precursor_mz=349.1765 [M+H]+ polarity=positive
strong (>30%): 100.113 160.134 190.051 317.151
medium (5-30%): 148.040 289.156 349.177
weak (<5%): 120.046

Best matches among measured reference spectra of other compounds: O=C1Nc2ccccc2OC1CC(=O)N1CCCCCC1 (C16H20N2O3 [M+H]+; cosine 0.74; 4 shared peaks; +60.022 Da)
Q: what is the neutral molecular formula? C18H24N2O5
Structure, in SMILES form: C(=O)(OC)C(CC(C)C)N(C)C(=O)CC1Oc2ccccc2NC1=O
Which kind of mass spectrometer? Bruker timsTOF Pro 2
Energy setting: 20 eV
CCS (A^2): 185.7
